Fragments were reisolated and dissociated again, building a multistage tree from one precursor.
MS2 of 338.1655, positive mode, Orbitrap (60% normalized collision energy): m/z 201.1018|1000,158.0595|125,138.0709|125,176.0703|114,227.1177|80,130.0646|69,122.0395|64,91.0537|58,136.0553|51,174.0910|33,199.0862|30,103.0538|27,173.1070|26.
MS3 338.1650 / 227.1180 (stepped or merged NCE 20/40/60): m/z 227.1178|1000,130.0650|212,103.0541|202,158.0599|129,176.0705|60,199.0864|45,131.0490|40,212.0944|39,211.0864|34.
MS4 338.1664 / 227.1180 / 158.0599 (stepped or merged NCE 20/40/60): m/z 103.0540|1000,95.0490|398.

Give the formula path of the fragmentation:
C20H21FN3O+, minus C6H6FN gives C14H15N2O+, minus C4H7N gives C10H8NO+
Q: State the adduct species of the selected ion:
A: [M+H]+
Q: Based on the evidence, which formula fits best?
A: C20H20FN3O
Q: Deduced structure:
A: N1(c2cc(C)c3ccc(O)cc3n2)CCN(c2ccc(F)cc2)CC1
